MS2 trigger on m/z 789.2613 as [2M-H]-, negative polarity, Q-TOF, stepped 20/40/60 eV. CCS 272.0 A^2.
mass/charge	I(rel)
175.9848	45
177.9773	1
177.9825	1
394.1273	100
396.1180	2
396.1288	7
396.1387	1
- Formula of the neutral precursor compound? C18H25N3O3S2
- Give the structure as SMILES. CCc1ccc(C(CNC(=O)c2sc(S(N)(=O)=O)cc2C)N(C)C)cc1
